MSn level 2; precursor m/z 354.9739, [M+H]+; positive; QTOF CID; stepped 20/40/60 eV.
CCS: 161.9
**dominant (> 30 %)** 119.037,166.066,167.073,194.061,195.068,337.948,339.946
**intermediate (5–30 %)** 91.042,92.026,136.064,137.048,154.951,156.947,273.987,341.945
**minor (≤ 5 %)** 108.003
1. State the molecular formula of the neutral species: C13H11BrN2O3S
2. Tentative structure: NC(=O)c1ccccc1NS(=O)(=O)c1ccccc1Br
